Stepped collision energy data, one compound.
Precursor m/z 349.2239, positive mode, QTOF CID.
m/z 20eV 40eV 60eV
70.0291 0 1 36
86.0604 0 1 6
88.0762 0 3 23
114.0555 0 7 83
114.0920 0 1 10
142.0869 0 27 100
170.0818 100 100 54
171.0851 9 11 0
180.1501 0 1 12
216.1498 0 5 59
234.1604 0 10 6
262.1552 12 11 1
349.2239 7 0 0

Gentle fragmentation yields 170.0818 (C8H12NO3+) as the main ion, while stronger fragmentation makes 142.0869 (C7H12NO2+) the main ion.
Ionized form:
[M+H]+
Identify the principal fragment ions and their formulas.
262.1552 C14H20N3O2+, 216.1498 C13H18N3+, 180.1501 C10H18N3+, 170.0818 C8H12NO3+, 142.0869 C7H12NO2+, 114.0920 C6H12NO+, 114.0555 C5H8NO2+, 88.0762 C4H10NO+
Based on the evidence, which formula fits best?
C18H28N4O3
Which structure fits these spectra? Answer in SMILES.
O=C(CCC(=O)N1CCOCC1)Nc1cc(CC2CCCCC2)n[nH]1
